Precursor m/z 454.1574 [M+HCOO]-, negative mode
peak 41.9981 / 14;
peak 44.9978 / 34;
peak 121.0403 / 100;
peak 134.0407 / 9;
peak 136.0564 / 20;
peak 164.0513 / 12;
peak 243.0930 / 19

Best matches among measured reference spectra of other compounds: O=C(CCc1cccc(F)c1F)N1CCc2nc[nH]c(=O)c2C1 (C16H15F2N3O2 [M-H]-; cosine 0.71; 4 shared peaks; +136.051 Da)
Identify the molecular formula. C23H21F2N3O2
Fragmentation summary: 164.0513 C9H7FNO-, 136.0564 C8H7FN-, 134.0407 C8H5FN-, 121.0403 C6H5N2O-, 41.9981 CNO-
What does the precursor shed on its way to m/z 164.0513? C15H15FN2O3
Which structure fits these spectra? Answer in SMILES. Cc1cc(CNC(=O)c2cncc(C(=O)NCc3ccc(F)c(C)c3)c2)ccc1F
Instrument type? Orbitrap ID-X
CE: NCE 60
